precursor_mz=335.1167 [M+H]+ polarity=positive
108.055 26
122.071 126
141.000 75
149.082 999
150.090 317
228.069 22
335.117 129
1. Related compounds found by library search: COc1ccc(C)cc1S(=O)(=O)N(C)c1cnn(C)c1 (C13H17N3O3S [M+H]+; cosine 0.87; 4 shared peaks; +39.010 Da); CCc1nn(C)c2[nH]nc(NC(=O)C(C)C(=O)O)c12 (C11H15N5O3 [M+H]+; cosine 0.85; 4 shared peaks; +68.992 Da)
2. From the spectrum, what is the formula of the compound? C15H18N4O3S
3. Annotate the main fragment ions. 150.090 C7H10N4+; 149.082 C7H9N4+; 141.000 C6H5O2S+; 122.071 C6H8N3+
4. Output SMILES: CCOc1ccccc1S(=O)(=O)NCCn1ccn2nccc12
5. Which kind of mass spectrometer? Orbitrap ID-X
6. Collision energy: NCE 30%
